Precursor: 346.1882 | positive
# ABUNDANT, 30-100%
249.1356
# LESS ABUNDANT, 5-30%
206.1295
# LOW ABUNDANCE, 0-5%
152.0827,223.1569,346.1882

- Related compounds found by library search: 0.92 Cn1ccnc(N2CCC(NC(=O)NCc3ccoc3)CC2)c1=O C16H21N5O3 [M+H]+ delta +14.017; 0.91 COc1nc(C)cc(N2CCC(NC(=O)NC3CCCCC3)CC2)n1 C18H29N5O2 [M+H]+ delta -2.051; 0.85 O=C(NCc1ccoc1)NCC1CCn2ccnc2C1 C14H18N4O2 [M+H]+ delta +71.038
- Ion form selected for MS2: [M+H]+
- Formula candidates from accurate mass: C17H23N5O3 (+2.4 ppm), C17H31NO2S2 (+3.8 ppm), C12H24ClN9O (+4.9 ppm), C12H29FN3O5P (-5.7 ppm), C14H27N5O3S (-7.4 ppm); 36 CHNOPSFCl formulas within 10 ppm
- What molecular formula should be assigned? C17H23N5O3
- Formula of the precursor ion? C17H24N5O3+
- Top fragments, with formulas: 249.1356 C12H17N4O2+; 223.1569 C11H19N4O+; 206.1295 C11H16N3O+
- Seeing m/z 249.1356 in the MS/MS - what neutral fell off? C5H7NO
- Any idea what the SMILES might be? C(NC(=O)NC1CCN(c2nccn(CC)c2=O)CC1)c1ccoc1
- Which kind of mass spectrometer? Bruker timsTOF Pro 2
- Collision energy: 20 eV
- CCS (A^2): 182.4
